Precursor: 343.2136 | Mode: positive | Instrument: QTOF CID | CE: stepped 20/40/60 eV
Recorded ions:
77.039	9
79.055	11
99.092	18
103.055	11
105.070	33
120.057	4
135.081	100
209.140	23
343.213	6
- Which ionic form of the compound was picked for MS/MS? [M+H]+
- Determine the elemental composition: C19H26N4O2
- What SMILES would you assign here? COc1ccccc1C(C)N1CCN(Cc2nnc(C3CC3)o2)CC1
